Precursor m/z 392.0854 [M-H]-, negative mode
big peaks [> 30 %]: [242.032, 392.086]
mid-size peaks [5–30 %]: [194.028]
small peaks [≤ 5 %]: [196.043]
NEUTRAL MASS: 393.0929
FORMULA: C16H19N5O3S2
PRECURSOR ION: C16H18N5O3S2-
SMILES: c1(C(CCSC)NS(=O)(=O)c2ccccc2)nc(-c2ccn(C)n2)no1
INSTRUMENT: Bruker timsTOF Pro 2
COLLISION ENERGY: 20 eV
CCS: 195.7
